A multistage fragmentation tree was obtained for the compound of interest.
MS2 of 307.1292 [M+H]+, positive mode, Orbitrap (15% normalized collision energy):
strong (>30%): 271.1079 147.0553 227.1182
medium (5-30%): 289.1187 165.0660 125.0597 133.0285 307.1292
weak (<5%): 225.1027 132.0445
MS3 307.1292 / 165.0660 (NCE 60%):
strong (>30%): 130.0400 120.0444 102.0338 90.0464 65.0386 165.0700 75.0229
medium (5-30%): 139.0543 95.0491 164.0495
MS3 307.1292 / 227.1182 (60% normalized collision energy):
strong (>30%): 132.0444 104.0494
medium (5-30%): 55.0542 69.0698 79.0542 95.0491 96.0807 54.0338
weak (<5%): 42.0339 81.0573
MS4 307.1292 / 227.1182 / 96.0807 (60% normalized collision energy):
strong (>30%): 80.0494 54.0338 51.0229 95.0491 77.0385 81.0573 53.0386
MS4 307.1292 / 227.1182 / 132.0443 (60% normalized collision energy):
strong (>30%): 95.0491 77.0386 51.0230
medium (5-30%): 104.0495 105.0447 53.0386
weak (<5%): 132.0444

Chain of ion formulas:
C15H19N2O5+, minus C7H10O3 gives C8H9N2O2+
C15H19N2O5+, minus CH4O4 gives C14H15N2O+, minus C8H5NO gives C6H10N+
C15H19N2O5+, minus CH4O4 gives C14H15N2O+, minus C6H9N gives C8H6NO+
formula	C15H18N2O5
name	IDE1
smiles	O=C(O)CCCCCC(=O)NN=Cc1ccccc1C(=O)O
